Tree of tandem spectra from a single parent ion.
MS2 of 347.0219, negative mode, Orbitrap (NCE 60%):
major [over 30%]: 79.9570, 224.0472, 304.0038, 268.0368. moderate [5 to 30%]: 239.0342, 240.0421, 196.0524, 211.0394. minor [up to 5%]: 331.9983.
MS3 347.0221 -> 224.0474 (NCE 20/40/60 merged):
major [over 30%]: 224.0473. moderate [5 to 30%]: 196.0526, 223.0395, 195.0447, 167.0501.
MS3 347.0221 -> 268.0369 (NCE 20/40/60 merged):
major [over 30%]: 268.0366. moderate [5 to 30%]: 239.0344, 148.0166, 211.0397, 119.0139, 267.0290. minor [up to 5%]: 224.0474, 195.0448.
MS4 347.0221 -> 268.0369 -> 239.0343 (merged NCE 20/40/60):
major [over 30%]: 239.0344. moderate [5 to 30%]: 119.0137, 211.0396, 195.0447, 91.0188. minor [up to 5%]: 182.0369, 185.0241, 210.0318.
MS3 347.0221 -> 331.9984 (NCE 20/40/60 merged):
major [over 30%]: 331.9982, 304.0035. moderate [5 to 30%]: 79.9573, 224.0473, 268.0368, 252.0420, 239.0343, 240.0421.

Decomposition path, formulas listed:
C16H11O7S- -(C2H3O4S)-> C14H8O3-
C16H11O7S- -(CH3)-> C15H8O7S-
adduct: [M-H]-
formula: C16H12O7S
smiles: COc1ccc(-c2coc3cc(O)ccc3c2=O)cc1S(=O)(=O)O
